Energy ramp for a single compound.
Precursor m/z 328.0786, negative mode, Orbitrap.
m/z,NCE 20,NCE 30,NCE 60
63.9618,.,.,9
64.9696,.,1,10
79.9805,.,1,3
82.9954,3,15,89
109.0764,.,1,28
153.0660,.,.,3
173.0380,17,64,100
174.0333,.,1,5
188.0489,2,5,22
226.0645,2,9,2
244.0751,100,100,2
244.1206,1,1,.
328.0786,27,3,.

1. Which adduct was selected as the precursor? [M-H]-
2. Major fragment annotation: 244.0751 C9H14N3O3S-, 82.9954 C4H3S-, 64.9696 HO2S-
3. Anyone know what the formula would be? C13H19N3O3S2
4. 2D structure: C(NS(=O)(=O)c1c(C)nn(C)c1C)C(C)(O)c1cccs1
